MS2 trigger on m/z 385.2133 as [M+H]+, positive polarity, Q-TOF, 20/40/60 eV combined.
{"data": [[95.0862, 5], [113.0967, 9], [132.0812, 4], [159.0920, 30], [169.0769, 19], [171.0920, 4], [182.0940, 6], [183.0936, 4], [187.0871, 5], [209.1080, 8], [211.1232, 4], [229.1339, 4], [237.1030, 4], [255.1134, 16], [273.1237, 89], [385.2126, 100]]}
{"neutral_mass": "384.2049", "precursor_ion": "C22H29N2O4+", "fragments": "273.1237 C15H17N2O3+, 169.0769 C11H9N2+, 159.0920 C10H11N2+", "formula": "C22H28N2O4", "rdbe": "10", "groups": "ester; benzene ring; pyrazole", "smiles": "Cc1ccccc1-n1nccc1C1OCCC1C(=O)OC(C)CC1CCOC1"}
